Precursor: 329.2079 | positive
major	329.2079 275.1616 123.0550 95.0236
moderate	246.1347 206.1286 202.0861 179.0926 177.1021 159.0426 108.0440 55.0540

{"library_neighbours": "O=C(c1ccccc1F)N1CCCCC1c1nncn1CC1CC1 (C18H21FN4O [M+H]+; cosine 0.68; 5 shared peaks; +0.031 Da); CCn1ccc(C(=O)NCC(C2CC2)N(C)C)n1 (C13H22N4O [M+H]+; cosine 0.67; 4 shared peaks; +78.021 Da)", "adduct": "[M+H]+", "formula": "C17H24N6O", "groups": "amide, piperidine, pyrazole", "name": "2-[4-(CYCLOPROPYLMETHYL)-4H-1,2,4-TRIAZOL-3-YL]-1-(1-ETHYL-1H-PYRAZOLE-5-CARBONYL)PIPERIDINE", "smiles": "C1CC1Cn1cnnc1C1CCCCN1C(=O)c1ccnn1CC", "instrument": "Orbitrap ID-X", "collision_energy": "NCE 20/30/60 merged"}
